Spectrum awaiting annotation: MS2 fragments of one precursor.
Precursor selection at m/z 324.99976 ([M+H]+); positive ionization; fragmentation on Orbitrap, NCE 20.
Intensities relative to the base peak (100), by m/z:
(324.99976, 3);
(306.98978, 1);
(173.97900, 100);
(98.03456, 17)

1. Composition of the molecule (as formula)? C10H8N6OS3
2. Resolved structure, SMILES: Nc1nnc(SCC(=O)Nc2cccc3nsnc23)s1
